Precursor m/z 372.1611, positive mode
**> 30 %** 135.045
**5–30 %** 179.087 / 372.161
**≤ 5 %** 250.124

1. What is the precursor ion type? [M+H]+
2. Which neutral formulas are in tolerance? C21H22FNO4 (+1.4 ppm), C12H21F4N7S (+6.2 ppm), C17H18FN7O2 (+8.7 ppm); 74 CHNOPSFCl formulas within 10 ppm
3. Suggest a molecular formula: C21H22FNO4
4. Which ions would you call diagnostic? 135.045 = methylenedioxybenzyl or methoxybenzoyl
5. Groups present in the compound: amide, benzene ring, aryl fluoride
6. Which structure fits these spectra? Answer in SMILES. CN(Cc1ccc2c(c1)OCO2)C(=O)C1(c2cccc(F)c2)CCOCC1
7. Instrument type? Bruker timsTOF Pro 2
8. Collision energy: 20 eV
9. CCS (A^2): 182.5
